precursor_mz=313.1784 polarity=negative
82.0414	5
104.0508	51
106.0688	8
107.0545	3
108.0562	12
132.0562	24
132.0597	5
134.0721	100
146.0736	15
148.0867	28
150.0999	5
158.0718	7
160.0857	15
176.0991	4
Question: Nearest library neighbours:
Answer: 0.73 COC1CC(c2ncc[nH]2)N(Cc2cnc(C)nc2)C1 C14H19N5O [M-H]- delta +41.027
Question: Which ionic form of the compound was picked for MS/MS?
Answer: [M-H]-
Question: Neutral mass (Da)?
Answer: 314.1855
Question: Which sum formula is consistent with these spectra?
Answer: C16H22N6O
Question: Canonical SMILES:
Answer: Cc1nnc(C2CC(O)C(CNc3cc4c(nn3)CCC4)C2)[nH]1
Question: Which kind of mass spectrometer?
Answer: Bruker timsTOF Pro 2
Question: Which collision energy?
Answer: 60 eV
Question: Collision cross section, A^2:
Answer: 191.0
